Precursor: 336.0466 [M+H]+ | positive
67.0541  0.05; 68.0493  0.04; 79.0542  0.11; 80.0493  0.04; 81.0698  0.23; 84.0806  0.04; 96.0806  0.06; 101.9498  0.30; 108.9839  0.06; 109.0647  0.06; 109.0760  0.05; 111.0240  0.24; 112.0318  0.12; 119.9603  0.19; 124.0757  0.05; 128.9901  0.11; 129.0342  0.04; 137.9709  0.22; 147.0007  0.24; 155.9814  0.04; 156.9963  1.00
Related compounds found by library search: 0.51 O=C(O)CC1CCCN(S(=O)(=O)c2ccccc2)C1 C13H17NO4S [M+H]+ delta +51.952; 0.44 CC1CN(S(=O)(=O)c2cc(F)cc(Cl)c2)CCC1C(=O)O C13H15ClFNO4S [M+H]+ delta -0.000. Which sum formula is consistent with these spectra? C13H15ClFNO4S. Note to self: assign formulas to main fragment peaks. 128.9901 C6H3ClF+; 124.0757 C7H10NO+; 109.0647 C7H9O+; 108.9839 C6H2Cl+; 96.0806 C6H10N+; 81.0698 C6H9+; 79.0542 C6H7+; 67.0541 C5H7+. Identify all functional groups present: carboxylic acid; sulfonamide; benzene ring; pyrrolidine; aryl fluoride; aryl chloride. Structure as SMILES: O=C(O)CCC1CCCN1S(=O)(=O)c1cc(F)ccc1Cl. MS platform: Orbitrap ID-X. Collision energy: 60% (normalized).
